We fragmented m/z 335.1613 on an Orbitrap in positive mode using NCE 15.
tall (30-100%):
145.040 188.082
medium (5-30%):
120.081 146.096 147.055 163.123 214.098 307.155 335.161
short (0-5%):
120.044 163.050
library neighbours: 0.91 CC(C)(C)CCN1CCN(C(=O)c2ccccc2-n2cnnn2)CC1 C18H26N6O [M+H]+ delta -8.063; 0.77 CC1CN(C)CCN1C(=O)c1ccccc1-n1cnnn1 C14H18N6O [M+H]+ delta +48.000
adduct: [M+H]+
formula: C18H18N6O
fragments: 163.123 C10H15N2+; 146.096 C10H12N+; 120.081 C8H10N+
groups: amide; aniline nitrogen; benzene ring; piperazine
smiles: N1(c2ccccc2)CCN(C(=O)c2ccccc2-n2cnnn2)CC1
